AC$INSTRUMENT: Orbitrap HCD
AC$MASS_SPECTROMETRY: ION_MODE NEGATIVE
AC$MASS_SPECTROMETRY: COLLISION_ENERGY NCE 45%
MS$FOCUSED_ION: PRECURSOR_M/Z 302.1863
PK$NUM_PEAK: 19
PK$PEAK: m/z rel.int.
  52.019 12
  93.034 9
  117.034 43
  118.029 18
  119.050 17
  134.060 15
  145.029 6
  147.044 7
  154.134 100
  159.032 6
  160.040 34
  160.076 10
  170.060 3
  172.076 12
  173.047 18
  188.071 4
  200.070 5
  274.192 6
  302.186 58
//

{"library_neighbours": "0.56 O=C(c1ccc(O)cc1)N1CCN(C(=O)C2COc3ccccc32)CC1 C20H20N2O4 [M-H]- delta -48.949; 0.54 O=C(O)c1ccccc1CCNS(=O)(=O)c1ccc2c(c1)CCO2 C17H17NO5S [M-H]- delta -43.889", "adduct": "[M-H]-", "formula": "C17H25N3O2", "fragments": "173.047 C10H7NO2-, 172.076 C11H10NO-, 160.076 C10H10NO-, 160.040 C9H6NO2-, 134.060 C8H8NO-, 119.050 C8H7O-, 117.034 C8H5O-, 52.019 C3H2N-", "rdbe": "7", "class": "Phenylpropanoids and polyketides > Coumarins and derivatives", "smiles": "CN(C)CCCNCCCNc1cc(=O)oc2ccccc12"}
